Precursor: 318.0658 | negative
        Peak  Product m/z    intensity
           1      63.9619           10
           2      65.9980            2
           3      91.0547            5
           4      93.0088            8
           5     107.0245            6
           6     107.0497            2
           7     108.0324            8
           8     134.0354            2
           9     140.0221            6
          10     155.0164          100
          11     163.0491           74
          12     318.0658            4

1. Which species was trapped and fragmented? [M-H]-
2. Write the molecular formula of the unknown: C13H13N5O3S
3. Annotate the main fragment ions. 91.0547 C7H7-, 63.9619 O2S-
4. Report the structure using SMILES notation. Cc1ccc(S(=O)(=O)Nc2nc3nc(C)cc(=O)n3[nH]2)cc1
5. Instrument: Orbitrap ID-X
6. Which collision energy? NCE 45
